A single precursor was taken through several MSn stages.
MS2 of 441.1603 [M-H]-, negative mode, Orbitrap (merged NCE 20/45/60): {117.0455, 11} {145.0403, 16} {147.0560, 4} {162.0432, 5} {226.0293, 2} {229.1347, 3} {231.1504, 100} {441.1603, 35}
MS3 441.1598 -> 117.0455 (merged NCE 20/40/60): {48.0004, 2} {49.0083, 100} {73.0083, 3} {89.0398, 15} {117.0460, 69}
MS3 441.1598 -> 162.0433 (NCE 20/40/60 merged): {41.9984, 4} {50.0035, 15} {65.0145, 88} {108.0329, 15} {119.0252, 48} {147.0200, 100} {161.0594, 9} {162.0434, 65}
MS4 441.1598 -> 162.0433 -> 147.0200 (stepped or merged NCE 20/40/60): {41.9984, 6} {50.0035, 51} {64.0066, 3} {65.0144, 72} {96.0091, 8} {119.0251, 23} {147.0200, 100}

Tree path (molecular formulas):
C22H25N4O4S- -(C15H20N2O4S)-> C7H5N2-
{"formula": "C22H26N4O4S", "smiles": "Cc1cccc(CNC(=O)C2CCN(S(=O)(=O)c3ccc(-c4cc(C)[nH]n4)o3)CC2)c1", "name": "1-{[5-(3-METHYL-1H-PYRAZOL-5-YL)FURAN-2-YL]SULFONYL}-N-[(3-METHYLPHENYL)METHYL]PIPERIDINE-4-CARBOXAMIDE"}
